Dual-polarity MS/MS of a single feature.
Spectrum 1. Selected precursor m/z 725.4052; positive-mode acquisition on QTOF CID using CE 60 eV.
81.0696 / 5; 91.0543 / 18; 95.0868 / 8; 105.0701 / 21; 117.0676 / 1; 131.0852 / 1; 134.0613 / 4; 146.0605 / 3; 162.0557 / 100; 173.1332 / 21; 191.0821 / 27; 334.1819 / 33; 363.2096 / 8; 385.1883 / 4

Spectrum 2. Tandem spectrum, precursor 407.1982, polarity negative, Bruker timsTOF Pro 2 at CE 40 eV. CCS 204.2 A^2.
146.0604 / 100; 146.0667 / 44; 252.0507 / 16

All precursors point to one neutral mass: 362.1990 from 725.4052 as [2M+H]+, 362.2000 from 407.1982 as [M+HCOO]-.
Give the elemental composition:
C23H26N2O2
Major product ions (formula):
from the [2M+H]+ precursor, 334.1819 C22H24NO2+; 191.0821 C10H11N2O2+; 173.1332 C13H17+; 162.0557 C9H8NO2+; 105.0701 C8H9+
Structure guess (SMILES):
CC1(c2ccccc2)CCC(NC(=O)C2CNC(=O)c3ccccc32)CC1
